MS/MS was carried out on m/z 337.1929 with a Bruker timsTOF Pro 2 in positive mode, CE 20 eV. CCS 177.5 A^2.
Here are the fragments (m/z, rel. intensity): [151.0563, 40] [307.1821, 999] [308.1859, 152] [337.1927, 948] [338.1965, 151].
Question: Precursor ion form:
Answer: [M+H]+
Question: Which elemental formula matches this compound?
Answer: C18H25FN2O3
Question: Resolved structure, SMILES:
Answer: CC(=O)NC1CCC(NCCc2cc(F)cc3c2OCOC3)CC1
